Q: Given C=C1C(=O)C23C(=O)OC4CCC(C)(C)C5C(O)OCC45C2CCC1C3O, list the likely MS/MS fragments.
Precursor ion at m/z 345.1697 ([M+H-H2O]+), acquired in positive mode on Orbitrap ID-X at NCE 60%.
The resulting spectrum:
{67.054, 47} [C5H7+]
{69.069, 48} [C5H9+]
{79.054, 77} [C6H7+]
{81.070, 41} [C6H9+]
{91.054, 67} [C7H7+]
{93.069, 36} [C7H9+]
{105.069, 100} [C8H9+]
{107.085, 31} [C8H11+]
{117.069, 29} [C9H9+]
{119.085, 27} [C9H11+]
{129.070, 31} [C10H9+]
{135.043, 44} [C8H7O2+]
{143.085, 27} [C11H11+]
{151.039, 42} [C8H7O3+]
{242.057, 49} [C14H10O4+]
{285.076, 60}
